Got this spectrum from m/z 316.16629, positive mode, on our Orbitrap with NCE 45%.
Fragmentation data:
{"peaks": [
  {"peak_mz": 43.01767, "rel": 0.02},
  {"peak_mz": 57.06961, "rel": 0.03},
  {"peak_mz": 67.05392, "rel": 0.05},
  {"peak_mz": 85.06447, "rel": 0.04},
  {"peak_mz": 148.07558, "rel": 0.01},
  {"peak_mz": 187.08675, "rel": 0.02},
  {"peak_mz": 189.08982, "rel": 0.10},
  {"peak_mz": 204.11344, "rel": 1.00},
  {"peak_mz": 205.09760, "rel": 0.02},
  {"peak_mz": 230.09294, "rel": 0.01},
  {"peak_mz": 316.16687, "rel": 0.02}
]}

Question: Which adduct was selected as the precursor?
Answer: [M+H]+
Question: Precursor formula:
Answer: C17H22N3O3+
Question: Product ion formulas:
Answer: 204.11344 C11H14N3O+; 85.06447 C5H9O+; 67.05392 C5H7+; 57.06961 C4H9+
Question: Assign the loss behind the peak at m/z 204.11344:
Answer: C6H8O2
Question: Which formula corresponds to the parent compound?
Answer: C17H21N3O3
Question: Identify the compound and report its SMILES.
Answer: COc1cccc(-c2cc(NC(=O)C3CCOCC3)n(C)n2)c1
